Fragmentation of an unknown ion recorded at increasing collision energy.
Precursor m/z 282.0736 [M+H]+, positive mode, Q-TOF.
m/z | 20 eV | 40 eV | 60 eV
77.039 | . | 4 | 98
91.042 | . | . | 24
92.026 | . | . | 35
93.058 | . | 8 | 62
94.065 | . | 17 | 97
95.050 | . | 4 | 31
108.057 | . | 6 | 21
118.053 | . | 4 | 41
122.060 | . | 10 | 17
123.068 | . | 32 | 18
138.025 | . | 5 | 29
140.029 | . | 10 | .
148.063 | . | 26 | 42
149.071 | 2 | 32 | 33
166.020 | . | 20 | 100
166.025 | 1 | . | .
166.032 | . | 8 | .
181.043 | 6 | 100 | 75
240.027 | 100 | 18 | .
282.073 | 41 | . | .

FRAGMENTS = 240.027 C9H10N3OS2+; 123.068 C7H9NO+; 122.060 C7H8NO+; 95.050 C6H7O+; 94.065 C6H8N+; 93.058 C6H7N+; 91.042 C6H5N+; 77.039 C6H5+
FORMULA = C12H15N3OS2
SMILES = c1cc(Nc2nnc(SC(C)C)s2)cc(OC)c1
NAME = N-(3-methoxyphenyl)-5-(propan-2-ylsulfanyl)-1,3,4-thiadiazol-2-amine
